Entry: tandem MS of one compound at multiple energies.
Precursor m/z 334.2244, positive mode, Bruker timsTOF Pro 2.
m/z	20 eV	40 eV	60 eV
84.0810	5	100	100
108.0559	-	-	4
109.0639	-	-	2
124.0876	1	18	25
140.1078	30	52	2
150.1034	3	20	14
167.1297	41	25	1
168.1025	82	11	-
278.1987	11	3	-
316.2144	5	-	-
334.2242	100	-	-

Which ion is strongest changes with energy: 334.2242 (C17H28N5O2+) at the low end, 84.0810 (C5H10N+) at the high end.
{"adduct": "[M+H]+", "fragments": "278.1987 C14H24N5O+; 168.1025 C9H14NO2+; 167.1297 C8H15N4+; 150.1034 C8H12N3+; 140.1078 C8H14NO+; 124.0876 C6H10N3+; 84.0810 C5H10N+", "formula": "C17H27N5O2", "smiles": "CCC(=O)N1CCCCC1C(=O)NC(C)c1nnc2n1CCCC2"}
